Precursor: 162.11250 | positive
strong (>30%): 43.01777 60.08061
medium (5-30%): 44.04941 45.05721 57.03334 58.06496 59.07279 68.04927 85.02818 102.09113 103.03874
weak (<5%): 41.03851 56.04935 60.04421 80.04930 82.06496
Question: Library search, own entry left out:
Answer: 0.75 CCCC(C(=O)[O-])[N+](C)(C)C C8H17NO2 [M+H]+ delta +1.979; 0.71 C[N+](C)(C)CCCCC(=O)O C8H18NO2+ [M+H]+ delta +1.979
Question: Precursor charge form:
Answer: [M]+
Question: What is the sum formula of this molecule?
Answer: C7H16NO3+
Question: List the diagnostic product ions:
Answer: 85.02818 = acylcarnitine marker, 60.08061 = protonated trimethylamine, 58.06496 = dimethyliminium
Question: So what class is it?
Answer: Organonitrogen compounds / Quaternary ammonium salts
Question: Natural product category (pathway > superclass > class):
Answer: Fatty acids; Fatty esters
Question: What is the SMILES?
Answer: C[N+](C)(C)CC(O)CC(=O)O
Question: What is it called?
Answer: L-carnitine
Question: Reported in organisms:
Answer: Homo sapiens, Caenorhabditis elegans
Question: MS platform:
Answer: Orbitrap ID-X
Question: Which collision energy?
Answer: 60% (normalized)
